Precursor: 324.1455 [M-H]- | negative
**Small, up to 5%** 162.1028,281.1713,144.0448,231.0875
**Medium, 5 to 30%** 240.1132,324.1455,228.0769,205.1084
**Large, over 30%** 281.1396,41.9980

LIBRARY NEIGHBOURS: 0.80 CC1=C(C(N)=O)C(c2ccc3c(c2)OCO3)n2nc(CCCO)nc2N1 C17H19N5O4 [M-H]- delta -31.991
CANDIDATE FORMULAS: C16H23NO6 (+0.7 ppm), C9H23N7O4S (-1.4 ppm), C17H19N5O2 (-3.4 ppm); 16 CHNOPSFCl formulas within 5 ppm
FORMULA: C17H19N5O2
FRAGMENTS: 281.1396 C16H17N4O-; 228.0769 C12H10N3O2-; 41.9980 CNO-
DIAGNOSTIC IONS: 41.9980 = cyanate
SMILES: CC1=C(C(=O)Nc2ccccc2)C(c2cn(C)nc2C)NC(=O)N1
INSTRUMENT: Orbitrap ID-X
COLLISION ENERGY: NCE 20%
